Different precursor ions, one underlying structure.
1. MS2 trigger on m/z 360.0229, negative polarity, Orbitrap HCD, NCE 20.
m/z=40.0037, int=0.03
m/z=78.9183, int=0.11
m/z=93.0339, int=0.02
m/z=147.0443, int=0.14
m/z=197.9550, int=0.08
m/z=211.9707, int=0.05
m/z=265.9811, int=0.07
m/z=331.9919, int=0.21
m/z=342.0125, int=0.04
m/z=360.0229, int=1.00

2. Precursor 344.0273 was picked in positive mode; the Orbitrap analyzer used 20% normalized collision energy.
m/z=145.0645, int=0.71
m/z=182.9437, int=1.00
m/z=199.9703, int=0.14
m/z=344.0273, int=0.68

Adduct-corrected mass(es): 361.0302 from 360.0229 as [M-H]-; 361.0306 from 344.0273 as [M+H-H2O]+.
Formula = C17H16BrNO3
Fragments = from the [M+H-H2O]+ precursor, 199.9703 C7H7BrNO+, 182.9437 C7H4BrO+, 145.0645 C10H9O+
Smiles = O=C(NCC1(O)CCOc2ccccc21)c1cccc(Br)c1
